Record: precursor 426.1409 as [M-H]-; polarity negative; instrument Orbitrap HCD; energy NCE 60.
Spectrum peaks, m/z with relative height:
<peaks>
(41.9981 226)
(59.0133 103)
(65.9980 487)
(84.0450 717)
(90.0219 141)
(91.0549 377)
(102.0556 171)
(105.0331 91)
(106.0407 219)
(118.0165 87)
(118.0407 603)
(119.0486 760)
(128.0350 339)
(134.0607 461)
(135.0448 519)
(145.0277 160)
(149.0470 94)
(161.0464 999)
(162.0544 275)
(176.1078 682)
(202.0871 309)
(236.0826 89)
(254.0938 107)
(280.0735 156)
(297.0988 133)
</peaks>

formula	C20H21N5O6
name	Pemetrexed (disodium hemipenta
smiles	C(CCC(=O)O)(NC(=O)c1ccc(CCC2=CN=C3NC(N)=NC(=O)C23)cc1)C(=O)O
